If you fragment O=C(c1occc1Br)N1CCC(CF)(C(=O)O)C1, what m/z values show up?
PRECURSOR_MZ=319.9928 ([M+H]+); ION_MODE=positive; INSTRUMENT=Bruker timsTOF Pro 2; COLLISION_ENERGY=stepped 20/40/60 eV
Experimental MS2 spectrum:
Big peaks [30-100%]	172.9235 [C5H2BrO2+] / 319.9931 [C11H12BrFNO4+]
Mid-size peaks [5-30%]	116.9341 [C3H2Br+] / 273.9870 [C10H10BrFNO2+]
Small peaks [0-5%]	110.0605 [C6H8NO+] / 128.9337 [C4H2Br+] / 144.9291 / 301.9821 [C11H10BrFNO3+]
